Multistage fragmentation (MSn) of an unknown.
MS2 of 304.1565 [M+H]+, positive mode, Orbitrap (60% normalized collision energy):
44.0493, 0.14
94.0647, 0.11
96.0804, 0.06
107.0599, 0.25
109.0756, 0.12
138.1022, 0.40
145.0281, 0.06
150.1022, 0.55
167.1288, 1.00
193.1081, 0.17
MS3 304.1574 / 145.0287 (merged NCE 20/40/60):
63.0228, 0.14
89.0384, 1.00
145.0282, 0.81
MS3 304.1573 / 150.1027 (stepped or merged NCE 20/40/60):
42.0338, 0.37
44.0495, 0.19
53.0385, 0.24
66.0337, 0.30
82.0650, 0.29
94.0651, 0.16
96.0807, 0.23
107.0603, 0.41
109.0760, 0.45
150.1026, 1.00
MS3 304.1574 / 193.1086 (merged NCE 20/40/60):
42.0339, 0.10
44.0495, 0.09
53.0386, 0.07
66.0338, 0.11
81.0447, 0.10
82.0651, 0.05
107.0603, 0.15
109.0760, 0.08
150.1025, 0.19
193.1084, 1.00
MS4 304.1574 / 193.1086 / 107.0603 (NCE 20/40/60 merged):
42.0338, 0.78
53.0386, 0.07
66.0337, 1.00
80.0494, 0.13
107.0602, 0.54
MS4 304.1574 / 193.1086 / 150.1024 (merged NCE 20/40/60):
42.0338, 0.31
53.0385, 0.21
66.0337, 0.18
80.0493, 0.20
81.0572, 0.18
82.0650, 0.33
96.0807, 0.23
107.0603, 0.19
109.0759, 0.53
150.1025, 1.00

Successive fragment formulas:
C15H19FN5O+, minus C7H7FN2O gives C8H12N3+
C15H19FN5O+, minus C6H6FN gives C9H13N4O+, minus C3H6N2O gives C6H7N2+
C15H19FN5O+, minus C6H6FN gives C9H13N4O+, minus CHNO gives C8H12N3+
{"formula": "C15H18FN5O", "smiles": "Cc1cc(N(C)C)nc(CNC(=O)Nc2ccccc2F)n1"}
